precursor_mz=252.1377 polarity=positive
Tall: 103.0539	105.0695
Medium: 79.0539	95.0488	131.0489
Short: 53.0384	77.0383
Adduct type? [M+H]+
Top-ranked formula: C17H17NO
Fragmentation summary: 131.0489 C9H7O+; 105.0695 C8H9+; 103.0539 C8H7+; 79.0539 C6H7+; 77.0383 C6H5+
Is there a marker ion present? 77.0383 = phenyl
What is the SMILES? O=C(C=Cc1ccccc1)NCCc1ccccc1
Substance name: N-Phenethylcinnamamide
Instrument: Orbitrap ID-X
Energy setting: 60% (normalized)
